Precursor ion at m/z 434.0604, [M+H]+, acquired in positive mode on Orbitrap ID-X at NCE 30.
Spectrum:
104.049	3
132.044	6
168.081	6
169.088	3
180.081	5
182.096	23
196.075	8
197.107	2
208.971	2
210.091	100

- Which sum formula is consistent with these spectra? C21H16BrN5O
- Propose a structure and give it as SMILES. O=C(Cn1nnnc1-c1ccc(Br)cc1)N(c1ccccc1)c1ccccc1
